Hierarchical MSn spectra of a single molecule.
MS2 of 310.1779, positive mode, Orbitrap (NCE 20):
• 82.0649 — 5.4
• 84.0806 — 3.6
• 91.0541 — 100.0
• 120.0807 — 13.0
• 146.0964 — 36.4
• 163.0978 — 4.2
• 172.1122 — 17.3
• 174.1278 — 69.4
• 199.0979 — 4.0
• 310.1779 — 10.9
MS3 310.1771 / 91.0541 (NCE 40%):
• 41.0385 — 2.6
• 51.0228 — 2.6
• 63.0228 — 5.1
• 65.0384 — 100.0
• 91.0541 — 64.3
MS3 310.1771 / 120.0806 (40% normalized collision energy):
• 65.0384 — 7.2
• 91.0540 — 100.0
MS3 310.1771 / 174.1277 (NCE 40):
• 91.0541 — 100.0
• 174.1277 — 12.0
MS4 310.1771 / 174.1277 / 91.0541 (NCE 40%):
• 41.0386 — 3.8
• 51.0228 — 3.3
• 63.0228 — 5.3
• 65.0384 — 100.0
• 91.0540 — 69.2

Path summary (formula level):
C16H20N7+, minus C9H13N7 gives C7H7+
C16H20N7+, minus C8H10N6 gives C8H10N+
C16H20N7+, minus C4H4N6 gives C12H16N+, minus C5H9N gives C7H7+
Q: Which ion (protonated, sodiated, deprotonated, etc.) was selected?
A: [M+H]+
Q: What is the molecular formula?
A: C16H19N7
Q: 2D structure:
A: c1ccc(CN2CCC(Nc3ccc4nnnn4n3)CC2)cc1
